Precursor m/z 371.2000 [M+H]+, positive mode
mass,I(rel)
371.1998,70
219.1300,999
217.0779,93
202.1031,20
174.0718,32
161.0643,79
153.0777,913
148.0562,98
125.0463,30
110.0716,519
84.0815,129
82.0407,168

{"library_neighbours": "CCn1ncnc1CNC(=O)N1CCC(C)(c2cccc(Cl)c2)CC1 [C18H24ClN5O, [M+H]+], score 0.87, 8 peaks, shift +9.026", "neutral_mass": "370.1917", "formula": "C19H23FN6O", "precursor_ion": "C19H24FN6O+", "diagnostic_ions": "84.0815 = tetrahydropyridinium (piperidine type)", "smiles": "C1CC(c2c[nH]c3ccc(F)cc23)CCN1C(=O)NCc1ncnn1CC", "instrument": "Bruker timsTOF Pro 2", "collision_energy": "20/40/60 eV combined", "ccs": "188.7"}
